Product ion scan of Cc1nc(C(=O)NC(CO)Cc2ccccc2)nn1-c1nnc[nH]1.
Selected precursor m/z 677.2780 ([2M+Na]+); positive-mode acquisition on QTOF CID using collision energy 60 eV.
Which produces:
ProductMz | 105.0333 | 117.0708 | 134.0953 | 174.0915 | 194.0781 | 350.1344
RelativeIntensity | 6 | 2 | 2 | 6 | 5 | 100
ann | - | C9H9+ | C9H12N+ | - | C6H8N7O+ | C15H17N7NaO2+
CCS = 256.9
